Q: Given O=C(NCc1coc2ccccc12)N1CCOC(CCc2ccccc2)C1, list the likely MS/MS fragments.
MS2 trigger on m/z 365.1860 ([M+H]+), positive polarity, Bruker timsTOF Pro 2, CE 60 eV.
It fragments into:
74.061 2 C3H8NO+; 77.039 14 C6H5+; 79.055 3 C6H7+; 91.055 100 C7H7+; 103.055 32 C8H7+; 105.070 13 C8H9+; 115.055 10 C9H7+; 116.062 22 C9H8+; 128.063 4 C10H8+; 129.070 22 C10H9+
131.050 74 C9H7O+; 131.086 73 C10H11+
CCS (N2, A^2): 183.6
